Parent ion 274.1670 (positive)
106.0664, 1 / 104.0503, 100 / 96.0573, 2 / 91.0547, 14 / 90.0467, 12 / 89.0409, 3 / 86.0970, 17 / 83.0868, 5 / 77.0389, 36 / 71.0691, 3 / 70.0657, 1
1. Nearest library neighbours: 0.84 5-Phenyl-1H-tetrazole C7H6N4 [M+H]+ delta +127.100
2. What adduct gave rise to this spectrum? [M+H]+
3. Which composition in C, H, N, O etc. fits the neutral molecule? C14H19N5O
4. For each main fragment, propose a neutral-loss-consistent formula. 86.0970 C5H12N+, 77.0389 C6H5+
5. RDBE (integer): 8
6. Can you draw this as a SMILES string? CCC(C)(C)NC(=O)Cn1nnc(-c2ccccc2)n1
7. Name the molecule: N-(2-methylbutan-2-yl)-2-(5-phenyl-2H-1,2,3,4-tetrazol-2-yl)acetamide
8. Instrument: Bruker timsTOF Pro 2
9. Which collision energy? 60 eV
10. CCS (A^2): 172.3
